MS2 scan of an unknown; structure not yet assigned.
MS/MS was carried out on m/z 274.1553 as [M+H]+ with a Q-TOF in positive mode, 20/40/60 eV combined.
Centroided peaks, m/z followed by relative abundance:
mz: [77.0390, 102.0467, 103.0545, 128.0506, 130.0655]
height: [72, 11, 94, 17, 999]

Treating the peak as [M+H]+ leaves a neutral of 274.1553 - 1.0073 = 273.1480 Da.
Candidates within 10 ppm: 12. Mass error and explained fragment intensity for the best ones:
C15H19N3O2 +1.1 ppm, 100%
C8H19N9S -1.4 ppm, 15%
C12H20FN3O3 -3.1 ppm, 8%
C8H16FN9O +6.7 ppm, 100%
Tied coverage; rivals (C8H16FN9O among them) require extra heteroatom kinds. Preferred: C15H19N3O2, +1.1 ppm, RDBE 8.
Top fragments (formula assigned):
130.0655 C9H8N+, loss of C6H12N2O2
77.0390 C6H5+, loss of C9H15N3O2; phenyl
Record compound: (2R,3S)-4-[(1H-indol-7-yl)methyl]-2-methylmorpholine-3-carboxamide [C15H19N3O2] C1COC(C)C(C(N)=O)N1Cc1cccc2cc[nH]c12
